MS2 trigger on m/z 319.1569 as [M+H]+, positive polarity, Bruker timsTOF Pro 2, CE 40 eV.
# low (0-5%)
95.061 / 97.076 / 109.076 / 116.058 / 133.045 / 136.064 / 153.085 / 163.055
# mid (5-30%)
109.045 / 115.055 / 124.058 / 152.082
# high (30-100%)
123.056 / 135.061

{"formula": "C16H19FN4O2", "fragments": "163.055 C10H8FO+; 152.082 C7H10N3O+; 135.061 C9H8F+; 133.045 C9H6F+; 123.056 C6H7N2O+; 115.055 C9H7+; 109.045 C7H6F+; 97.076 C5H9N2+", "diagnostic_ions": "109.045 = fluorobenzyl", "rdbe": "9", "smiles": "Cc1cc(C(=O)NCC(Cc2ccc(F)cc2)C(N)=O)n(C)n1"}
